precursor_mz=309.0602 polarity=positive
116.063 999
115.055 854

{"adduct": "[M+H]+", "formula": "C14H17BrN2O", "smiles": "NC1CCN(C(=O)C2(c3ccc(Br)cc3)CC2)C1", "instrument": "Bruker timsTOF Pro 2", "collision_energy": "60 eV", "ccs": "163.2"}
